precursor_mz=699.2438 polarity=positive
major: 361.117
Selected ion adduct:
[2M+Na]+
What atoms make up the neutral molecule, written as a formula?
C19H18N2O4
Can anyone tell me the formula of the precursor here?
C38H36N4NaO8+
Which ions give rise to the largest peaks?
361.117 C19H18N2NaO4+
MS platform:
Bruker timsTOF Pro 2
Energy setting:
20 eV
CCS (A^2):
258.6
